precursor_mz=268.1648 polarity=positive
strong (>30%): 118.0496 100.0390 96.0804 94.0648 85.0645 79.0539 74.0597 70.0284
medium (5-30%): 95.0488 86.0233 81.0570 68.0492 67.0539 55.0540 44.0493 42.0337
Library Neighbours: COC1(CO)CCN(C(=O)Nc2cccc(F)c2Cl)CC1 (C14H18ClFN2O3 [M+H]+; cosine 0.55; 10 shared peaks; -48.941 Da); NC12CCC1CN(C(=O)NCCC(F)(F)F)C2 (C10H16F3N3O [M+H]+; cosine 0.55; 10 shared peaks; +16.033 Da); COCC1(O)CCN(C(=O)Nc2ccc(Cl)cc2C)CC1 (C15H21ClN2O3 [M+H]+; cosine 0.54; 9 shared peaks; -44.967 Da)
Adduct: [M+H]+
Formula: C13H21N3O3
Fragments: 100.0390 C4H6NO2+, 96.0804 C6H10N+, 94.0648 C6H8N+, 79.0539 C6H7+, 70.0284 C3H4NO+
Smiles: COC1CCN(C(=O)C(=O)N2CC(N)C3(CC3)C2)C1
Instrument: Orbitrap ID-X
Collision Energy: NCE 60
